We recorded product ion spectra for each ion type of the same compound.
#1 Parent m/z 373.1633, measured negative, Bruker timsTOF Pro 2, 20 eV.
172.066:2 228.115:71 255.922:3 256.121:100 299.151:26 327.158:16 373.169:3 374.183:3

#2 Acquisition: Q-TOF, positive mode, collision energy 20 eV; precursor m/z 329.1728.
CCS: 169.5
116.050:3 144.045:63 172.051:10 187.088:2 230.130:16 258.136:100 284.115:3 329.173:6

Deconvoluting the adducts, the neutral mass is 328.1651 from 373.1633 as [M+HCOO]-, 328.1655 from 329.1728 as [M+H]+.
Elemental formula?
C16H20N6O2
Which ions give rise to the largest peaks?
from the [M+HCOO]- precursor, 327.158 C16H19N6O2-, 256.121 C13H14N5O-, 228.115 C13H14N3O-
Propose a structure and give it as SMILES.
n1nccn1-c1cccc(C(=O)N2CCN(C(=O)NCC)CC2)c1
